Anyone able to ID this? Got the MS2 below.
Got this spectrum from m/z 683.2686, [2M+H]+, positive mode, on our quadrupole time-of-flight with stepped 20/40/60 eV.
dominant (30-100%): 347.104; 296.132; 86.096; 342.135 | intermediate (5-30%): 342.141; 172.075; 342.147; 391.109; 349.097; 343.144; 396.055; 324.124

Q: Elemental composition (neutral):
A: C16H23NO5S
Q: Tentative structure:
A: CCS(=O)(=O)c1cccc(CC(=O)NC(CC(C)C)C(=O)O)c1
